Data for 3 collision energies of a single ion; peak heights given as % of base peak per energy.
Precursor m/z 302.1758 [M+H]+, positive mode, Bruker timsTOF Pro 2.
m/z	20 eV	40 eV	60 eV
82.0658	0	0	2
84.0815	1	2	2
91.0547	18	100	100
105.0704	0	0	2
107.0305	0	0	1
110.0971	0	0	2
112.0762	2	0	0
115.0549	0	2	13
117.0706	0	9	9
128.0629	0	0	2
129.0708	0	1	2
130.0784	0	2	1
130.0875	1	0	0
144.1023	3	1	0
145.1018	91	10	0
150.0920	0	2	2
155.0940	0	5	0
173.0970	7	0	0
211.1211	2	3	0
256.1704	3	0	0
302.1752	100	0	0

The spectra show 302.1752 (C18H24NO3+) as the strongest signal at low energy, with 91.0547 (C7H7+) taking its place at high energy.
{"fragments": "145.1018 C11H13+; 115.0549 C9H7+; 91.0547 C7H7+", "formula": "C18H23NO3", "smiles": "CC1(C(=O)O)CCN(C(=O)C2(Cc3ccccc3)CCC2)C1"}
